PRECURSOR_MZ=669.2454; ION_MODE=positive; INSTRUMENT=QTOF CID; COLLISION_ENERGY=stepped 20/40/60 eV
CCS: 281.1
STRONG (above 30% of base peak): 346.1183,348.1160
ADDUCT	[2M+Na]+
FORMULA	C17H22ClNO3
